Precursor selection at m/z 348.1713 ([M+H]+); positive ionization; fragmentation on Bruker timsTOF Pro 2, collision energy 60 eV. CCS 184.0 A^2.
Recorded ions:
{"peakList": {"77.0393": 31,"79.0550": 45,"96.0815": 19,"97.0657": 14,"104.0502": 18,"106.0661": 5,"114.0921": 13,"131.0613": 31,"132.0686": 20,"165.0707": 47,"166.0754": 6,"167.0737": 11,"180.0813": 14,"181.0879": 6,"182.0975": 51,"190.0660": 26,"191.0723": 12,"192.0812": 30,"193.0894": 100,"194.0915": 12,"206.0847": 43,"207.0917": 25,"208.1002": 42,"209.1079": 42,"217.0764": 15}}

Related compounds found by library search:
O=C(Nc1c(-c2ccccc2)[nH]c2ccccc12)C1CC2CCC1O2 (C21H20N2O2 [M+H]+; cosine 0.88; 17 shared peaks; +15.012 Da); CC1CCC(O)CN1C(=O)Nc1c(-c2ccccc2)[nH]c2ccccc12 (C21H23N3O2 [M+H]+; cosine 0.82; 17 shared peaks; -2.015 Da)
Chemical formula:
C21H21N3O2
Diagnostic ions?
77.0393 = phenyl
Chemical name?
rac-3-[(1R,2S,4S)-7-oxabicyclo[2.2.1]heptan-2-yl]-1-(2-phenyl-1H-indol-3-yl)urea
Proposed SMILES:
O=C(Nc1c(-c2ccccc2)[nH]c2ccccc12)NC1CC2CCC1O2
